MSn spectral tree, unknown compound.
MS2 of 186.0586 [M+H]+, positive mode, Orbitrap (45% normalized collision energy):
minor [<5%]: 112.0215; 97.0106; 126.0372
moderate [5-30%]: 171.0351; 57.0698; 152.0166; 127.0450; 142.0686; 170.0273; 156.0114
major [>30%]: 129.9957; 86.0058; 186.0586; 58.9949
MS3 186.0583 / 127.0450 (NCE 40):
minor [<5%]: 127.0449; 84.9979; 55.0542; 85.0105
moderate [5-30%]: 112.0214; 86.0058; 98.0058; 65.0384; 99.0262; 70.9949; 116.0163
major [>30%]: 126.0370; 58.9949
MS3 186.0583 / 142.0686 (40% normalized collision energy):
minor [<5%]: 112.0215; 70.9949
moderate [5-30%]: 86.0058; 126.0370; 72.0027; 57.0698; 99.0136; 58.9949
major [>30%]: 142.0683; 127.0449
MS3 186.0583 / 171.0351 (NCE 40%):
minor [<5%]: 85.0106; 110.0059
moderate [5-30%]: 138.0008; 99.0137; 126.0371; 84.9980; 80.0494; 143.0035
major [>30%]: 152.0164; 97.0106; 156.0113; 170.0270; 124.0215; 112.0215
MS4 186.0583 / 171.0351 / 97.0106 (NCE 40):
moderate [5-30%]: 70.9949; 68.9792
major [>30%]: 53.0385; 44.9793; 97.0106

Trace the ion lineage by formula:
C8H12NO2S+, minus C2H3O2 gives C6H9NS+
C8H12NO2S+, minus CO2 gives C7H12NS+
C8H12NO2S+, minus CH3 gives C7H9NO2S+
1. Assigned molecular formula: C8H11NO2S
2. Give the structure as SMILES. CC(C)(C)c1ncsc1C(=O)O
